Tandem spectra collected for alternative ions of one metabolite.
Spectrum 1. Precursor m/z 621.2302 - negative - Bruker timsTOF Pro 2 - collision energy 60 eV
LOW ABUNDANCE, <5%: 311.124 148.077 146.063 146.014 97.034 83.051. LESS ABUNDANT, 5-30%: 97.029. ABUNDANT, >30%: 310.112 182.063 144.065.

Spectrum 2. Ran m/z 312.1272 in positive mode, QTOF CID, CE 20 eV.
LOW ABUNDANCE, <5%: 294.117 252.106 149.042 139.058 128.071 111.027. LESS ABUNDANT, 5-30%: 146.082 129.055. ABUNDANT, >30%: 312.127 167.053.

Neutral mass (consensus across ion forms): 311.1187 from 621.2302 as [2M-H]-; 311.1199 from 312.1272 as [M+H]+
formula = C15H21NO4S
fragments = from the [2M-H]- precursor, 310.112 C15H20NO4S-, 182.063 C9H12NOS-, 148.077 C9H10NO-, 144.065 C6H10NO3-, 97.029 C5H5O2-
smiles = C1(CC(=O)O)(NC(=O)CCCc2ccc(C)s2)CCOC1
